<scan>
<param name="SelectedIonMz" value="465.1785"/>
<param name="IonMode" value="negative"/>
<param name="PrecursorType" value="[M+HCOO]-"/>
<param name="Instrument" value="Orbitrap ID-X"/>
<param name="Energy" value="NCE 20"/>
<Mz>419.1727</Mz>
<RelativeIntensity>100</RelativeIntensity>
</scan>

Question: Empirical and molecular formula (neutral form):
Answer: C23H24N4O4
Question: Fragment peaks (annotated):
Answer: 419.1727 C23H23N4O4-
Question: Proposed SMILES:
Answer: O=C(Cn1cc(-c2ccccc2)c(N2CCOCC2)n1)Nc1ccc2c(c1)OCCO2
